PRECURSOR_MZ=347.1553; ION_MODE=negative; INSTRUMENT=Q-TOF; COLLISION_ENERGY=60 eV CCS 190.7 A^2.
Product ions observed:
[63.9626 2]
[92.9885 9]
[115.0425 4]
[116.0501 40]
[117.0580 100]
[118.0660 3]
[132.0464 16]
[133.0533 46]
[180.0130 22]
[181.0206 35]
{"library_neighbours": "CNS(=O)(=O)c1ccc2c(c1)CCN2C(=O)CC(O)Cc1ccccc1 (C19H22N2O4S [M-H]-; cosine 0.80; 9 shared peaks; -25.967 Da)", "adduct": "[M-H]-", "candidate_formulas": "C17H30ClO3P (+1.3 ppm), C17H24N4O2S (+1.7 ppm), C12H19F3N8O (-2.3 ppm), C16H26ClF5 (-5.0 ppm); 58 CHNOPSFCl formulas within 10 ppm", "formula": "C17H24N4O2S", "smiles": "CNS(=O)(=O)c1ccc2c(c1)CCN2Cc1c[nH]nc1C(C)(C)C"}
